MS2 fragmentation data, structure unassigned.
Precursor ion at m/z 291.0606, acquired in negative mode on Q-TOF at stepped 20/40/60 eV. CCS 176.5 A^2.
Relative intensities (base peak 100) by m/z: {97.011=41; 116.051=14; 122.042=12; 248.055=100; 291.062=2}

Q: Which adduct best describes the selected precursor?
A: [M-H]-
Q: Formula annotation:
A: C14H13FN2O2S
Q: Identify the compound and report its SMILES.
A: c1(C)cscc1C(=O)NC(C(N)=O)c1ccc(F)cc1
